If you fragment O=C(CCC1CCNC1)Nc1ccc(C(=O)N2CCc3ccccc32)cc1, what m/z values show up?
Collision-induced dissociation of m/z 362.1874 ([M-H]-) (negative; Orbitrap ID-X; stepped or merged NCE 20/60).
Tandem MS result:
92.0502:6
116.0503:12
118.0660:36
120.0452:8
123.0323:8
216.1269:22
237.1037:9
362.1872:100
